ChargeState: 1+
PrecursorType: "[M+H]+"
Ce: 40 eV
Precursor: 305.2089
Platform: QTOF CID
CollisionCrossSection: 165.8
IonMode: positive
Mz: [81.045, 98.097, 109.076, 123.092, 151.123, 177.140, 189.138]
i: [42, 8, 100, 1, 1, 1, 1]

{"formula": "C15H24N6O", "smiles": "C1CCC(NCc2ccnn2CC)C(n2cc(CO)nn2)C1", "name": "{1-[(1R,2S)-2-{[(1-ethyl-1H-pyrazol-5-yl)methyl]amino}cyclohexyl]-1H-1,2,3-triazol-4-yl}methanol"}
